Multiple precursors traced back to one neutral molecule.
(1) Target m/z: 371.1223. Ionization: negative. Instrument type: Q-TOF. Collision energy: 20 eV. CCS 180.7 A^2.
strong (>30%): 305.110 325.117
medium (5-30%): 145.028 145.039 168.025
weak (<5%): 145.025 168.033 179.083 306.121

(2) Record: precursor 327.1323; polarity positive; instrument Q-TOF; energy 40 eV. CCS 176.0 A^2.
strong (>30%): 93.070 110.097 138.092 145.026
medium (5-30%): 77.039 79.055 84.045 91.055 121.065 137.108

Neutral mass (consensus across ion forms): 326.1241 from 371.1223 as [M+HCOO]-; 326.1250 from 327.1323 as [M+H]+
- Composition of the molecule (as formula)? C16H17F3N2O2
- Assign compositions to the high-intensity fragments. from the [M+HCOO]- precursor, 325.117 C16H16F3N2O2-, 305.110 C16H15F2N2O2-, 145.028 C7H4F3-
- Canonical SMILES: O=C(Cc1cc(F)c(F)cc1F)NC1CCC(=O)NC1C1CC1
- Compound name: N-[(2S,3R)-2-cyclopropyl-6-oxopiperidin-3-yl]-2-(2,4,5-trifluorophenyl)acetamide
